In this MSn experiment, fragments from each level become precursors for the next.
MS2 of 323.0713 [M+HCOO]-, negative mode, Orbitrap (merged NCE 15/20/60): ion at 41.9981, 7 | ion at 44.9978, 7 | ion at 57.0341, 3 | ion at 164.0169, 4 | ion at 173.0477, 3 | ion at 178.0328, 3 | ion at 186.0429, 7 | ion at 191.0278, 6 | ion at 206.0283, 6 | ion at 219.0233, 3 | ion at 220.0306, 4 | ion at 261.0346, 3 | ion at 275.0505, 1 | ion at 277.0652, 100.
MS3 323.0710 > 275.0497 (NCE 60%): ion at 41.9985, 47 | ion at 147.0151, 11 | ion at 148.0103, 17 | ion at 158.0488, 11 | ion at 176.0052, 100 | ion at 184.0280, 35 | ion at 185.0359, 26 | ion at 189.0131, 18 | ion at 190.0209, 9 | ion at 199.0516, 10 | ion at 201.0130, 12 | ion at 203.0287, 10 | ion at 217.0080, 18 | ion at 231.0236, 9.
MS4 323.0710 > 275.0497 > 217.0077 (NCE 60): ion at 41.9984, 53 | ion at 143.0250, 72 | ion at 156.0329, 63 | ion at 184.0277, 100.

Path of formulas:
C14H15N2O5S- -(CH4O2)-> C13H11N2O3S- -(C3H6O)-> C10H5N2O2S-
Question: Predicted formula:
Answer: C13H14N2O3S
Question: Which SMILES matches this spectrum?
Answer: CC1(O)CN(C(=O)c2ccc3c(c2)NC(=O)CS3)C1
